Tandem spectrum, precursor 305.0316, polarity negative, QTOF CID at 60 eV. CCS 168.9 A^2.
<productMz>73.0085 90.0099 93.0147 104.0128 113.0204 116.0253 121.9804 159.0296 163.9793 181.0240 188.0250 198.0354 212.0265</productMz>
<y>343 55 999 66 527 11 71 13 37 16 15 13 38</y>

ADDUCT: [M-H]-
FORMULA: C13H8F2N4OS
RDBE: 11
SMILES: N#Cc1c(NC(=O)c2cccc(F)c2F)nc2n1CCS2
